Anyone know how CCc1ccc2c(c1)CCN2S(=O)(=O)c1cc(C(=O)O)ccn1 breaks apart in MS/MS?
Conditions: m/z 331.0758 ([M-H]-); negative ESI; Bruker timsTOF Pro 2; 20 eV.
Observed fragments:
146.097, 20 "C10H12N-"
210.060, 100 "C10H12NO2S-"
223.124, 5
287.087, 19 "C15H15N2O2S-"
331.076, 9 "C16H15N2O4S-"
